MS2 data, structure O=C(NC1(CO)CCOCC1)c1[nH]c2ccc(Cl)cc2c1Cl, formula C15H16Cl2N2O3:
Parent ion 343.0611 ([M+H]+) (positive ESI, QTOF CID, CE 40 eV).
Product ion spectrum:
intense, over 30% | 211.967 [C9H4Cl2NO+]
moderate, 5 to 30% | 97.065 [C6H9O+] 155.050 183.972 [C8H4Cl2N+] 228.993 [C9H7Cl2N2O+]
